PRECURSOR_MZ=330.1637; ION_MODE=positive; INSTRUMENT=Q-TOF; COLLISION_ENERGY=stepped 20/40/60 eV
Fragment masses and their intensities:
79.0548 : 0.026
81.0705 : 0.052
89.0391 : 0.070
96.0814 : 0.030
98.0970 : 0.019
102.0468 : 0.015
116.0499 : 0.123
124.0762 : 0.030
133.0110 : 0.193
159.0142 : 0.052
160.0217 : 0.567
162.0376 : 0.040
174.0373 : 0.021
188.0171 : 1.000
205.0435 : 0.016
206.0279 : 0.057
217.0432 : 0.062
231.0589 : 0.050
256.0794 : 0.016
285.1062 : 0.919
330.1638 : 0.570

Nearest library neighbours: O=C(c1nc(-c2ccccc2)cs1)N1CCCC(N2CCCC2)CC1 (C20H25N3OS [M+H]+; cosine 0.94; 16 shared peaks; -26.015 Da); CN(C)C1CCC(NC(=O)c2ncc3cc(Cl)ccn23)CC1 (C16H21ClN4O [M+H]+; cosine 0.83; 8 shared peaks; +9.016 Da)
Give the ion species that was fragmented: [M+H]+
Theoretical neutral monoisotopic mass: 329.1562
Possible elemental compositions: C18H23N3OS (+0.7 ppm), C13H26F2NO4P (-1.0 ppm), C13H23F4N3S (+4.7 ppm); 40 CHNOPSFCl formulas within 10 ppm
Suggest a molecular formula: C18H23N3OS
Peak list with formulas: 285.1062 C16H17N2OS+; 231.0589 C12H11N2OS+; 217.0432 C11H9N2OS+; 188.0171 C10H6NOS+; 162.0376 C9H8NS+; 160.0217 C9H6NS+; 159.0142 C9H5NS+; 81.0705 C6H9+
Which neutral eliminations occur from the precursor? C2H7N (dimethylamine or ethylamine) to 285.1062
Which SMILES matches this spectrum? CN(C)C1CCCN(C(=O)c2nc(-c3ccccc3)cs2)CC1
